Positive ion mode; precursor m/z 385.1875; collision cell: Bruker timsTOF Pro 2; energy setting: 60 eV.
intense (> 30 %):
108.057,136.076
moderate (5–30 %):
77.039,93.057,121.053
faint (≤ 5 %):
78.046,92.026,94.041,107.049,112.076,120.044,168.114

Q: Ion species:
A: [M+H]+
Q: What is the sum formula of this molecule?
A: C20H24N4O4
Q: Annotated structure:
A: COc1cccc(N2CC(C(=O)N3CCC(c4nc(C)no4)CC3)CC2=O)c1
Q: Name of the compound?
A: 1-(3-methoxyphenyl)-4-[4-(3-methyl-1,2,4-oxadiazol-5-yl)piperidine-1-carbonyl]pyrrolidin-2-one
